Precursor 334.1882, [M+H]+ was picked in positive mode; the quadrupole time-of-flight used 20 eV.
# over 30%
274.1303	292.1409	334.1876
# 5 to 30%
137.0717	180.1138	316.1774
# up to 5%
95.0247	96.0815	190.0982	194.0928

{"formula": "C16H23N5O3", "smiles": "Cc1noc(CC2(O)CCCN(C(=O)c3ccnn3C(C)C)C2)n1"}
